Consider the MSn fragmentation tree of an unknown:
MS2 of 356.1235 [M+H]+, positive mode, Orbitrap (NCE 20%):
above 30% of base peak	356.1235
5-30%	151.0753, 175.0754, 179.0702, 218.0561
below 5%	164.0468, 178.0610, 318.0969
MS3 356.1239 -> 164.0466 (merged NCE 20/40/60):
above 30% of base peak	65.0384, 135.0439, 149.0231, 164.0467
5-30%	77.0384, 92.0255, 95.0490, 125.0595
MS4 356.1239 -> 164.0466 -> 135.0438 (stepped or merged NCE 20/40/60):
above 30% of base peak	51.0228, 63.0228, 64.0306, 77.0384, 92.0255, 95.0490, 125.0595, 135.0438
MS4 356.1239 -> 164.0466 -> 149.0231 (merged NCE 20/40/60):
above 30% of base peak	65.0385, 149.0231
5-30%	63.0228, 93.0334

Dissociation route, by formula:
C18H18N3O5+ -(C9H10N3O2)-> C9H8O3+ -(CHO)-> C8H7O2+
C18H18N3O5+ -(C9H10N3O2)-> C9H8O3+ -(CH3)-> C8H5O3+
Composition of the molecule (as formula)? C18H17N3O5. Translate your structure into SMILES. COc1ccc(OC)c(C(=O)Cn2cccc(-c3nc(C)no3)c2=O)c1.
